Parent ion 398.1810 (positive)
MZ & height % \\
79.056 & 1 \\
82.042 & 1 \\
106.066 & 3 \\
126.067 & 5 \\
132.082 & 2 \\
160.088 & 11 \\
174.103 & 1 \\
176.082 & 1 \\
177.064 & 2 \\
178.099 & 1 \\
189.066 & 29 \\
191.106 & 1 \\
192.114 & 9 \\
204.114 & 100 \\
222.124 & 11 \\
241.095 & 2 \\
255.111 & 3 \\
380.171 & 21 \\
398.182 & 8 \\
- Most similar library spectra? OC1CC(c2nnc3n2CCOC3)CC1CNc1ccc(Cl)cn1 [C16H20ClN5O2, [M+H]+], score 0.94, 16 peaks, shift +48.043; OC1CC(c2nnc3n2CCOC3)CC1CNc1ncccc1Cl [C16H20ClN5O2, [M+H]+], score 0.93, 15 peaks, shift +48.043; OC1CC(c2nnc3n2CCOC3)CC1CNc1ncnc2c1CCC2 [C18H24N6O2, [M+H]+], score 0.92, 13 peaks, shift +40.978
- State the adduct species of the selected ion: [M+H]+
- what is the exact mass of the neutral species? 397.1726
- Suggest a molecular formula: C18H22F3N5O2
- Precursor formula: C18H23F3N5O2+
- SMILES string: Cc1cc(C(F)(F)F)cc(NCC2CC(c3nnc4n3CCOC4)CC2O)n1
- MS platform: Bruker timsTOF Pro 2
- CE: 40 eV
- Collision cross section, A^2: 195.7
